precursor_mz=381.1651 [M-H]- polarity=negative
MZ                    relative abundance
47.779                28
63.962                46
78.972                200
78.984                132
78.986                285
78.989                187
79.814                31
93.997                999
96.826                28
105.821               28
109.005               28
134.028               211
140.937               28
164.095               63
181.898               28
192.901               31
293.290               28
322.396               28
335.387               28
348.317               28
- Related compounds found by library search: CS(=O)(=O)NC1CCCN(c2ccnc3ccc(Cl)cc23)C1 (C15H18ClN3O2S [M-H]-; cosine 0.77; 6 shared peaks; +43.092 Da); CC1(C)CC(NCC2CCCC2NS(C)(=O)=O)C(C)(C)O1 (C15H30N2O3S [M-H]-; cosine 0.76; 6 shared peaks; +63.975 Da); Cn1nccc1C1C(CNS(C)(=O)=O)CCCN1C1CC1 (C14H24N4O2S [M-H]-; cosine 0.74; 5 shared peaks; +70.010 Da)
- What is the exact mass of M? 382.1726
- Candidate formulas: C19H27FN2O3S (-0.7 ppm), C13H23N10O2P (-5.1 ppm), C12H28ClN8O2P (-9.8 ppm); 90 CHNOPSFCl formulas within 10 ppm
- Empirical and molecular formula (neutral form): C19H27FN2O3S
- What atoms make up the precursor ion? C19H26FN2O3S-
- Fragment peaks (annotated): 134.028 C4H8NO2S-, 93.997 CH4NO2S-, 78.986 CH3O2S-, 78.972 HNO2S-, 63.962 O2S-
- Predicted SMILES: CS(=O)(=O)NC1CCN(C(=O)C2(Cc3cccc(F)c3)CCCCC2)C1
- Instrument: Bruker timsTOF Pro 2
- CE: 60 eV
- Collision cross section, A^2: 198.2
